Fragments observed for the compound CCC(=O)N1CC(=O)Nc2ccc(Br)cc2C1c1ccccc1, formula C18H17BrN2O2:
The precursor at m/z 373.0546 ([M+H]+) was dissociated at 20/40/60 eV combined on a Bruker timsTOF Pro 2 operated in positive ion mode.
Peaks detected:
  91.0547 (35) "C7H7+"
  180.0813 (100) "C13H10N+"
  181.0886 (66) "C13H11N+"
  193.0894 (78) "C14H11N+"
  221.0833 (18) "C15H11NO+"
  260.0070 (85) "C13H11BrN+"
  300.0025 (35) "C15H11BrNO+"
  317.0296 (36) "C15H14BrN2O+"
  373.0553 (30) "C18H18BrN2O2+"
Ion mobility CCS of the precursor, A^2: 177.2
